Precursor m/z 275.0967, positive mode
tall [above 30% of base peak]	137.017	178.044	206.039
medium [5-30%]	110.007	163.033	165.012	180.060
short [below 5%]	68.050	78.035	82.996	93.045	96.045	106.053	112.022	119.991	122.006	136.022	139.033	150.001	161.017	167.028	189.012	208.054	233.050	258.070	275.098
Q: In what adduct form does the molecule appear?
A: [M+H]+
Q: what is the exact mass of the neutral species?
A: 274.0888
Q: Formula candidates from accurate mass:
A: C9H17ClF2N2O3 (-0.6 ppm), C13H14N4OS (+2.2 ppm), C12H16ClFN2O2 (+3.6 ppm), C11H16FN2O3P (+4.3 ppm); 31 CHNOPSFCl formulas within 10 ppm
Q: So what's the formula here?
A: C13H14N4OS
Q: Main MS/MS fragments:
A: 206.039 C9H8N3OS+; 178.044 C8H8N3S+; 163.033 C8H7N2S+
Q: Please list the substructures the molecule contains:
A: amide; thiophene; pyrimidine
Q: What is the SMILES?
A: Cc1nc(N)c2c(C)c(C(=O)N3CC=CC3)sc2n1
Q: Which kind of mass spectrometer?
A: Bruker timsTOF Pro 2
Q: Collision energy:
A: 40 eV
Q: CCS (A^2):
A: 165.1
